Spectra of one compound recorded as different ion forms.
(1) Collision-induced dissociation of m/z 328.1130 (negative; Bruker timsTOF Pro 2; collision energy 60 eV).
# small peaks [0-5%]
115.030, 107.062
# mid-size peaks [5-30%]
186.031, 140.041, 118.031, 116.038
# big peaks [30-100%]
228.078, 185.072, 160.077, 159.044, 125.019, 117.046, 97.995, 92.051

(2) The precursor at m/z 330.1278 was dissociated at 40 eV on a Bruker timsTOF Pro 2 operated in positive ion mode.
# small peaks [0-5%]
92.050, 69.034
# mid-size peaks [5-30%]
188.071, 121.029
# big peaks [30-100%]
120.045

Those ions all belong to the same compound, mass 329.1203 from 328.1130 as [M-H]-; 329.1205 from 330.1278 as [M+H]+.
FORMULA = C17H19N3O2S
FRAGMENTS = from the [M+H]+ precursor, 188.071 C11H10NO2+; 120.045 C7H6NO+; 92.050 C6H6N+
NAME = 4-cyclopropaneamido-N-[5-(propan-2-yl)-1,3-thiazol-2-yl]benzamide
SMILES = C(C)(C)c1cnc(NC(=O)c2ccc(NC(=O)C3CC3)cc2)s1
